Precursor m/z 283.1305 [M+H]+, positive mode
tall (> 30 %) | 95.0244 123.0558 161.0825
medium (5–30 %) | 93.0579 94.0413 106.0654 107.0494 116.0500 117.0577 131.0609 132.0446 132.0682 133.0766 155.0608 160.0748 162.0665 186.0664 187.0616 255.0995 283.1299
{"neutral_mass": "282.1229", "candidate_formulas": "C16H17F3O (+0.3 ppm), C14H14N6O (+1.1 ppm), C11H15FN6O2 (-2.9 ppm), C13H27ClS2 (-3.7 ppm), C13H24ClFOS (+4.2 ppm); 26 CHNOPSFCl formulas within 10 ppm", "formula": "C14H14N6O", "precursor_ion": "C14H15N6O+", "fragments": "255.0995 C12H11N6O+; 187.0616 C9H7N4O+; 161.0825 C8H9N4+; 123.0558 C6H7N2O+; 95.0244 C4H3N2O+", "neutral_losses": "C2H4 (ethylene) to 255.0995", "smiles": "CCn1cc(C(=O)Nc2ccc(-n3ccnn3)cc2)cn1", "instrument": "Bruker timsTOF Pro 2", "collision_energy": "40 eV", "ccs": "177.1"}
